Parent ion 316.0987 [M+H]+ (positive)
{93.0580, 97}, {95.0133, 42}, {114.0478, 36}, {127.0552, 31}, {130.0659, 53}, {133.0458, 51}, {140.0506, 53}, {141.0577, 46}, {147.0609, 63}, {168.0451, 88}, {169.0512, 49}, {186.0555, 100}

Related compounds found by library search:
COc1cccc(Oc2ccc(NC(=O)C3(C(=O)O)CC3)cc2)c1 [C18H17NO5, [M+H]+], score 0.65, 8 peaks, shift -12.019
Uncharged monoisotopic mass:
315.0907
Formulas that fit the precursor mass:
C10H14FN7O2S (+0.2 ppm), C11H18N5O2PS (-1.5 ppm), C17H14FNO4 (+2.3 ppm), C11H19ClFNO6 (+9.3 ppm), C8H18ClN5O6 (-10.0 ppm); 53 CHNOPSFCl formulas within 10 ppm
Formula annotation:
C17H14FNO4
RDBE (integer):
11
What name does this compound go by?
1-{[4-(3-fluorophenoxy)phenyl]carbamoyl}cyclopropane-1-carboxylic acid
Q: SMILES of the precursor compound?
O=C(O)C1(C(=O)Nc2ccc(Oc3cccc(F)c3)cc2)CC1
Which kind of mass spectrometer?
Bruker timsTOF Pro 2
Collision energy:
60 eV
Collision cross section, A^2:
178.6
